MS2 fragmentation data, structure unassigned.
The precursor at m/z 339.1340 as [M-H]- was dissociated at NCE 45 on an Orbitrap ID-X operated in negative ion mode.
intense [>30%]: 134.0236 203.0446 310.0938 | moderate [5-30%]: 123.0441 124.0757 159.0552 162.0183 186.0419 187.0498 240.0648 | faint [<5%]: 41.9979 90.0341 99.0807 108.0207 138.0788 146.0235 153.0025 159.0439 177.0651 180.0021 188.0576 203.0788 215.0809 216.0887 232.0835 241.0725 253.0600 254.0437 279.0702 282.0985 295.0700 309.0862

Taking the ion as [M-H]-, the neutral mass is 339.1340 + 1.0073 = 340.1413 Da.
Filtering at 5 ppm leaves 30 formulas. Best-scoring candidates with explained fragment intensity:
C13H21N6O3P 0.0 ppm, 87%
C12H17FN8O3 +1.5 ppm, 87%
C19H20N2O4 -3.0 ppm, 98%
C19H20N2O4 was retained as the molecular formula: -3.0 ppm, RDBE 11, best fragment agreement.
Taking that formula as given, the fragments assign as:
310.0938 C17H14N2O4-, loss of C2H5
203.0446 C10H7N2O3-, loss of C9H12O
187.0498 C10H7N2O2-, loss of C9H12O2
159.0552 C9H7N2O-, loss of C10H12O3
123.0441 C7H7O2-, loss of C12H12N2O2
Fragment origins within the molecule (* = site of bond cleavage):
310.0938 *Oc1ccc(-c2n[nH]c(C)c2Oc2cccc(OC)c2)c(O)c1
203.0446 *Oc1ccc(-c2n[nH]c(C)c2O*)c(O)c1
123.0441 *Oc1cccc(OC)c1
The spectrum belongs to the C19H20N2O4 compound CCOc1ccc(-c2n[nH]c(C)c2Oc2cccc(OC)c2)c(O)c1.
